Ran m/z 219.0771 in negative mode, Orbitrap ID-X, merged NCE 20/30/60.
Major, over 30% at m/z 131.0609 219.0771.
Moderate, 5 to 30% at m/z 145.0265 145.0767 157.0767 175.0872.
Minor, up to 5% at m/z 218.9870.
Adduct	[M-H]-
Formula	C11H12N2O3
Precursor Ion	C11H11N2O3-
Neutral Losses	CO2 (carbon dioxide) to 175.0872
Rdbe	7
Groups	carboxylic acid, alcohol, benzene ring, imidazole
Smiles	Cc1nc2cc(C(=O)O)ccc2n1CCO
